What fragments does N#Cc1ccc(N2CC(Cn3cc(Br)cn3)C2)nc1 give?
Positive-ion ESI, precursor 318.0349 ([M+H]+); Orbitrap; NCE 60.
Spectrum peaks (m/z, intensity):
**s (>30%)** 132.055 [C7H6N3+]
**m (5-30%)** 105.044 [C6H5N2+]; 119.060 [C7H7N2+]; 121.039; 158.955 [C4H4BrN2+]; 172.087 [C10H10N3+]
**w (<5%)** 93.057 [C6H7N+]; 120.068 [C7H8N2+]; 157.063 [C9H7N3+]; 198.987 [C7H8BrN2+]
